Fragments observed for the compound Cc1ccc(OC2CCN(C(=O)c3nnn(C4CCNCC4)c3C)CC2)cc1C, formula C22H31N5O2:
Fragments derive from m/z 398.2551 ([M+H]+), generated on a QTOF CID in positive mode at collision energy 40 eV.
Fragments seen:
S (30-100%):
82.066 [C5H8N+] 84.081 [C5H10N+] 136.077 161.096 [C11H13O+] 135.081 [C9H11O+] 204.103 [C12H14NO2+]
M (5-30%):
165.103 84.045 [C4H6NO+] 137.108 108.081 105.071 [C8H9+] 110.036 [C4H4N3O+] 193.110 [C9H13N4O+] 133.102 [C10H13+] 138.092 139.062 [C5H7N4O+]
Collision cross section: 220.3
